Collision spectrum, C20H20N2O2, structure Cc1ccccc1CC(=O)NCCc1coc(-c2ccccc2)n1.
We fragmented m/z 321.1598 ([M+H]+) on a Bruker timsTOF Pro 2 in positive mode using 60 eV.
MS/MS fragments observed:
<pre>
(77.039,36)
(79.055,13)
(91.055,5)
(103.055,17)
(104.051,49)
(105.034,65)
(105.071,100)
(115.055,11)
(117.071,12)
(144.082,5)
(160.077,14)
</pre>
Ion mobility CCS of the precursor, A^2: 178.8
